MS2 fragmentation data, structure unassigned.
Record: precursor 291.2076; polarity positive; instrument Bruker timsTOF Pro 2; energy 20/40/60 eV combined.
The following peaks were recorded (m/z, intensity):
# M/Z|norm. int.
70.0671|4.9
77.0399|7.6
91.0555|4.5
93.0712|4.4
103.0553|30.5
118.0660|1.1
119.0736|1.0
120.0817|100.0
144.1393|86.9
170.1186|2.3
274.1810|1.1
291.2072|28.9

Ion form [M+H]+; neutral M computed as 291.2076 - 1.0073 = 290.2003.
We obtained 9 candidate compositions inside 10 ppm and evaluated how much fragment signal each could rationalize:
C14H27FN2O3 -0.9 ppm, 43%
C17H26N2O2 +3.1 ppm, 91%
C10H23FN8O +8.4 ppm, 43%
The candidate C17H26N2O2 wins on explained fragment intensity; error +3.1 ppm, RDBE 6.
My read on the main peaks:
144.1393 C8H18NO+, loss of C9H9NO
120.0817 C8H10N+, loss of C9H17NO2; phenylalanine immonium
103.0553 C8H7+, loss of C9H20N2O2
93.0712 C7H9+, loss of C10H18N2O2
91.0555 C7H7+, loss of C10H20N2O2; benzyl/tropylium
77.0399 C6H5+, loss of C11H22N2O2; phenyl
70.0671 C4H8N+, loss of C13H19NO2; pyrrolinium (proline/pyrrolidine immonium)
Fragment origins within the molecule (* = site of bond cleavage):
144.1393 *N1CCC(OCC(C)C)C1
120.0817 *C(N)Cc1ccccc1
103.0553 *C(*)Cc1ccccc1
93.0712 *Cc1ccccc1
Best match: 2-amino-1-[3-(2-methylpropoxy)pyrrolidin-1-yl]-3-phenylpropan-1-one (C17H26N2O2), SMILES C1CN(C(=O)C(N)Cc2ccccc2)CC1OCC(C)C
